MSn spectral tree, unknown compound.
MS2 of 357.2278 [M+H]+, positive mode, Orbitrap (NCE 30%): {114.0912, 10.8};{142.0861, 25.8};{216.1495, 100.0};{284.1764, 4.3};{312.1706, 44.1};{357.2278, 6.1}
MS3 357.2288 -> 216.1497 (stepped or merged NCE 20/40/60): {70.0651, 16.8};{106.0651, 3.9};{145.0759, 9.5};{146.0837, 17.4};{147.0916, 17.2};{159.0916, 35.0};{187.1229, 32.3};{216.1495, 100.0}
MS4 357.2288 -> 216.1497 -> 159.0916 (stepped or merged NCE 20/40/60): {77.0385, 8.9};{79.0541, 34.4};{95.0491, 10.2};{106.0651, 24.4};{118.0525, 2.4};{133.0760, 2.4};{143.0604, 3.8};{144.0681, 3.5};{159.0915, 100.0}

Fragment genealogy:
C20H29N4O2+ -(C7H11NO2)-> C13H18N3+ -(C3H7N)-> C10H11N2+
1. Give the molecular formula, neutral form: C20H28N4O2
2. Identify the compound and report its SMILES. CCNC(=O)CCCC(=O)N1CCCC(c2nc3ccc(C)cc3[nH]2)C1
